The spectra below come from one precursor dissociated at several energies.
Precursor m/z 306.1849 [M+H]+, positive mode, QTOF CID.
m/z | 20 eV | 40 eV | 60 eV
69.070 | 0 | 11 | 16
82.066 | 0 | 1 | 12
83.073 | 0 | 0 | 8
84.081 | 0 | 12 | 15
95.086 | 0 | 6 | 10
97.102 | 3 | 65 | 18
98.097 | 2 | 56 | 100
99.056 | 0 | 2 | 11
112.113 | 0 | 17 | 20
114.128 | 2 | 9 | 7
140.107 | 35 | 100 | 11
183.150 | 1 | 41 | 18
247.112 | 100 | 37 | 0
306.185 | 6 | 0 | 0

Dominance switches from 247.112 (C10H19N2O3S+) to 98.097 (C6H12N+) across the collision energy range.
FRAGMENTS	247.112 C10H19N2O3S+, 183.150 C10H19N2O+, 140.107 C8H14NO+, 112.113 C7H14N+, 99.056 C4H7N2O+, 98.097 C6H12N+, 97.102 C7H13+, 95.086 C7H11+
FORMULA	C13H27N3O3S
NAME	3,4-dimethyl-N-{2-[(propan-2-yl)sulfamoyl]ethyl}piperidine-1-carboxamide
SMILES	CC(C)NS(=O)(=O)CCNC(=O)N1CCC(C)C(C)C1
